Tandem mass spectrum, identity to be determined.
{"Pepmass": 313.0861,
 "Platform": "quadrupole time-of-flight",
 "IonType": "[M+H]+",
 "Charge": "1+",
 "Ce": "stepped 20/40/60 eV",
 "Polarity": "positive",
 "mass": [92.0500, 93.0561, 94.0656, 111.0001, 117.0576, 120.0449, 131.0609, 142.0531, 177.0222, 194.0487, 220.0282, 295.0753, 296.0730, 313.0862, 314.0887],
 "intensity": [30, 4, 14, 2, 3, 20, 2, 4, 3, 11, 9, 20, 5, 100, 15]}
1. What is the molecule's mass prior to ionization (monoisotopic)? 312.0778
2. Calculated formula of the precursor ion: C16H14ClN4O+
3. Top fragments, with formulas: 295.0753 C16H12ClN4+, 220.0282 C10H7ClN3O+, 194.0487 C9H9ClN3+, 142.0531 C9H6N2+, 120.0449 C7H6NO+, 94.0656 C6H8N+, 92.0500 C6H6N+
4. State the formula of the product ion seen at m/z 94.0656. C6H8N+
5. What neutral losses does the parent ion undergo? H2O (water) to 295.0753
6. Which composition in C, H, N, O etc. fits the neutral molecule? C16H13ClN4O
7. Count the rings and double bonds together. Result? 12
8. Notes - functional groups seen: amide; benzene ring; pyridine; pyrazole; aryl chloride
9. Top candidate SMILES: c1cn(-c2ccccc2Cl)nc1NC(=O)c1cccnc1C
